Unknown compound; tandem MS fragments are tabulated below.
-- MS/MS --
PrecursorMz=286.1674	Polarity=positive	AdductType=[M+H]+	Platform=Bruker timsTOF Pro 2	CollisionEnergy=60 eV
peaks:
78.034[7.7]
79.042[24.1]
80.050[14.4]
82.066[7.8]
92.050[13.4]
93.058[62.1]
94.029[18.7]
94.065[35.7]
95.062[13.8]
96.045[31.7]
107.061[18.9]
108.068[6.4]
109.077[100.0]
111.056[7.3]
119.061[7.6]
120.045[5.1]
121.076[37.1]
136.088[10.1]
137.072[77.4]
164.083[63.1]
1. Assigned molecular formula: C15H19N5O
2. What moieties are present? aniline nitrogen, pyridine, piperazine, pyrimidine
3. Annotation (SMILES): c1cnccc1N1CCN(c2cc(OCC)ncn2)CC1
4. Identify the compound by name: 4-ethoxy-6-[4-(pyridin-4-yl)piperazin-1-yl]pyrimidine
